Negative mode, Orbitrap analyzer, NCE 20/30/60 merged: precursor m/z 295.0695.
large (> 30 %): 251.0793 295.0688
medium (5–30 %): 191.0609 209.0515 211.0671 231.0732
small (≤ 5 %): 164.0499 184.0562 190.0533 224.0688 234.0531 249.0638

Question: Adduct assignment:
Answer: [M-H]-
Question: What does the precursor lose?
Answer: CO2 (carbon dioxide) to 251.0793
Question: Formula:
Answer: C14H11F3N2O2
Question: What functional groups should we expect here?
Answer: carboxylic acid; aniline nitrogen; benzene ring; pyridine; trifluoromethyl
Question: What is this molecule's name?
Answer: Flunixin
Question: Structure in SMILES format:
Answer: Cc1c(Nc2ncccc2C(=O)O)cccc1C(F)(F)F
